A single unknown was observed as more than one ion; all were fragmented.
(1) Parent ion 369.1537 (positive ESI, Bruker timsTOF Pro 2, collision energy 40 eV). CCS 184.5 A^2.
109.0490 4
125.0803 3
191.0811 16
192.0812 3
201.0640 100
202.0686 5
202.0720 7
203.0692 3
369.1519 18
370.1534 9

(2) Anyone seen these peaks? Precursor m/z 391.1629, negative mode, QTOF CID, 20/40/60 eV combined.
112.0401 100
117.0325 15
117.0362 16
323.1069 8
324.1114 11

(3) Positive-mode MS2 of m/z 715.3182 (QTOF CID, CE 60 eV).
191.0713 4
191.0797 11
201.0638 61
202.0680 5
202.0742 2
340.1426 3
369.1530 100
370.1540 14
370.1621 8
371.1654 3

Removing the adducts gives 346.1645 from 369.1537 as [M+Na]+; 346.1647 from 391.1629 as [M+HCOO]-; 346.1645 from 715.3182 as [2M+Na]+.
What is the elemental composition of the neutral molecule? C17H22N4O4
Main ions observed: from the [2M+Na]+ precursor, 369.1530 C17H22N4NaO4+; 201.0638 C9H10N2NaO2+; 191.0797 C8H12N2NaO2+
Give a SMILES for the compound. CNC(=O)C1CC(=O)N(C2CN(C(=O)c3nc(C4CC4)oc3C)C2)C1
